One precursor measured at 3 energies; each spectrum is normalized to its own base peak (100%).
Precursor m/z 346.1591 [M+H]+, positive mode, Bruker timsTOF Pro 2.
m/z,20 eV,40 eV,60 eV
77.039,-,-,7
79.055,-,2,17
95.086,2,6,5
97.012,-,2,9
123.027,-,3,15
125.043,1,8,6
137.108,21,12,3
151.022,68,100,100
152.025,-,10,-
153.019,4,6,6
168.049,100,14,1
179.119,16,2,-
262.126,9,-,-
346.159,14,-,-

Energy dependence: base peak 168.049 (C8H10NOS+) at low CE -> 151.022 (C8H7OS+) at high CE.
Main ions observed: 179.119 C10H15N2O+; 168.049 C8H10NOS+; 151.022 C8H7OS+; 137.108 C8H13N2+; 123.027 C7H7S+. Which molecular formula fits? C18H23N3O2S. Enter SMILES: s1c(C(=O)NC2(c3noc(C)n3)CCCCCC2)cc2c1CCC2. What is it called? N-[1-(5-methyl-1,2,4-oxadiazol-3-yl)cycloheptyl]-4H,5H,6H-cyclopenta[b]thiophene-2-carboxamide.
